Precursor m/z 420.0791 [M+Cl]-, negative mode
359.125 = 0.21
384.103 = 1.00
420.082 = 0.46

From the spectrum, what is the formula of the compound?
C19H19N3O4S
Major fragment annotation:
384.103 C19H18N3O4S-
What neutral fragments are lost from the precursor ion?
ClH (hydrogen chloride) to 384.103
Compound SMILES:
C1C2CC(NC(=O)c3cccs3)C(C2)N1C(=O)Nc1ccc2c(c1)OCO2
Instrument:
Orbitrap ID-X
Which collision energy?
merged NCE 15/20/60
